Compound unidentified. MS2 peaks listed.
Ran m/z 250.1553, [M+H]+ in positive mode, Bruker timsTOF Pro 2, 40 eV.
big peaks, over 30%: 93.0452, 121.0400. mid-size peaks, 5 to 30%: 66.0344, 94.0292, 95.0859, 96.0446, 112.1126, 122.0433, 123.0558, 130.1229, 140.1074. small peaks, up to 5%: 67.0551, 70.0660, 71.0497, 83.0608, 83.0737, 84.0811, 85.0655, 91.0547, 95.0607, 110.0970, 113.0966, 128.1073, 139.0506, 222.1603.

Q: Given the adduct [M+H]+, what is the neutral mass? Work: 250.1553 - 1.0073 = 249.1480 Da.
Candidate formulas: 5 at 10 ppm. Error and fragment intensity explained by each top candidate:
C13H19N3O2 +1.2 ppm, 95%
C10H20FN3O3 -3.4 ppm, 21%
C8H20ClN7 +4.6 ppm, 23%
C11H24NO3P -5.4 ppm, 20%
C12H24ClNO2 -6.2 ppm, 12%
Checked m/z 222.1603 again - fits C12H20N3O+ under C13H19N3O2, nothing fits under C8H20ClN7.
best_formula=C13H19N3O2 ppm_error=+1.2 rdbe=6
Working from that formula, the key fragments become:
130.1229 C7H16NO+, loss of C6H4N2O
123.0558 C6H7N2O+, loss of C7H13NO
121.0400 C6H5N2O+, loss of C7H15NO
112.1126 C7H14N+, loss of C6H6N2O2
96.0446 C5H6NO+, loss of C8H14N2O
95.0859 C7H11+, loss of C6H9N3O2
94.0292 C5H4NO+, loss of C8H16N2O
93.0452 C5H5N2+, loss of C8H15NO2
66.0344 C4H4N+, loss of C9H16N2O2
Structural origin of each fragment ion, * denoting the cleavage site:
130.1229 *N1CCCC1(CC)CO
123.0558 *C(=O)c1cncnc1C
121.0400 *C(=O)c1cncnc1C
112.1126 *CC1(CC)CCCN1*
In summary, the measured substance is CCC1(CO)CCCN1C(=O)c1cncnc1C, of composition C13H19N3O2.
Configuration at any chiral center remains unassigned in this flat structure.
